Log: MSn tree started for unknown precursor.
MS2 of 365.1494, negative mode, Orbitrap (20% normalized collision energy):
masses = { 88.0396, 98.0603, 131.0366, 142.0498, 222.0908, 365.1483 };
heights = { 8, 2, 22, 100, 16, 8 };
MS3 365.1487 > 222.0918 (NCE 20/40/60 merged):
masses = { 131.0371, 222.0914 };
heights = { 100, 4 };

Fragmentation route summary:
C21H21N2O4- -(C6H9NO3)-> C15H12NO-
{"adduct": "[M-H]-", "formula": "C21H22N2O4", "class": "Amino acids, peptides, and analogues", "smiles": "C(CC(=O)NC(C)C(=O)O)n1ccc2ccc(OCc3ccccc3)cc21"}
